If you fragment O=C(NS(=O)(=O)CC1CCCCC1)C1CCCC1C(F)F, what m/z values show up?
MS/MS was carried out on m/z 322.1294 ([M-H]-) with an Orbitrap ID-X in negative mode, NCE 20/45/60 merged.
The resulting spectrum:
41.9981 31 CNO-
63.9619 5 O2S-
79.9806 4 H2NO2S-
122.0606 6 C7H8NO-
142.0668 2 C7H9FNO-
161.0637 6 C7H13O2S-
176.0745 9 C7H14NO2S-
302.1228 17 C14H21FNO3S-
322.1291 100 C14H22F2NO3S-
